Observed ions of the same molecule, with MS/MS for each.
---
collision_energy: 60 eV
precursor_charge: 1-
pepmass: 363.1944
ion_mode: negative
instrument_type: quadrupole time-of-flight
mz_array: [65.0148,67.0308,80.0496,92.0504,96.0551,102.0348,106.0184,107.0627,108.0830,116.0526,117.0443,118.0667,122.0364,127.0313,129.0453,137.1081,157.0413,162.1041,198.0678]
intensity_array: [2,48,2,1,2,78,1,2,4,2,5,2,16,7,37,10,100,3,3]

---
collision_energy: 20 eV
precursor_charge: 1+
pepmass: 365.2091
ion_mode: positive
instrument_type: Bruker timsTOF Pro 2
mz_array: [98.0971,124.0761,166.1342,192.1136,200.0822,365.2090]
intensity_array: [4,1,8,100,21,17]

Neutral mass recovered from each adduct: 364.2017 from 363.1944 as [M-H]-; 364.2018 from 365.2091 as [M+H]+.
Formula: C20H24N6O
Fragments: from the [M+H]+ precursor, 200.0822 C11H10N3O+, 192.1136 C10H14N3O+, 166.1342 C9H16N3+, 98.0971 C6H12N+
Smiles: Cc1nn(-c2ccccc2)cc1NC(=O)N1CCC(Cn2cccn2)CC1
Name: N-(3-methyl-1-phenyl-1H-pyrazol-4-yl)-4-[(1H-pyrazol-1-yl)methyl]piperidine-1-carboxamide
